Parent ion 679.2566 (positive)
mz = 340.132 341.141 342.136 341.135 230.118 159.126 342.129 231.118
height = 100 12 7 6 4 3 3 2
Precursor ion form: [2M+H]+. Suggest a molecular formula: C15H21N3O4S. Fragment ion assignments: 340.132 C15H22N3O4S+. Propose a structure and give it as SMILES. COCC1CN(S(=O)(=O)c2c[nH]c3ncccc23)CC(C)(C)O1. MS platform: Bruker timsTOF Pro 2. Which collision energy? 40 eV. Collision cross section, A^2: 259.6.
